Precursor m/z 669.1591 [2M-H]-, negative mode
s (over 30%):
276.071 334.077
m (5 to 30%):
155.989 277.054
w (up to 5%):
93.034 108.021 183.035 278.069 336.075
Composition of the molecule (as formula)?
C16H17NO5S
Annotate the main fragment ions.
334.077 C16H16NO5S-, 155.989 C6H4O3S-, 93.034 C6H5O-
Notes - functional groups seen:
carboxylic acid, aniline nitrogen, sulfonamide, benzene ring
Structure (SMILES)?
Cc1ccc(NS(=O)(=O)c2ccc(OCC(=O)O)cc2)cc1C
Instrument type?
Bruker timsTOF Pro 2
CE:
20/40/60 eV combined
Collision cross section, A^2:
238.8
